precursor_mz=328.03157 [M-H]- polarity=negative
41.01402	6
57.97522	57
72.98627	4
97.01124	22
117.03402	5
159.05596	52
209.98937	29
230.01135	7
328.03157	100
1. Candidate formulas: C16H12ClN3OS (-0.3 ppm), C13H15NO5S2 (-1.0 ppm), C12H2F3N9 (+1.0 ppm); 40 CHNOPSFCl formulas within 5 ppm
2. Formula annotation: C16H12ClN3OS
3. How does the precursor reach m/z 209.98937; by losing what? C8H6O
4. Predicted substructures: amide, benzene ring, aryl chloride
5. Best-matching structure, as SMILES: O=C(Cc1ccccc1)Nc1nnc(-c2ccccc2Cl)s1
6. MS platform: Orbitrap ID-X
7. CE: NCE 20/45/60 merged
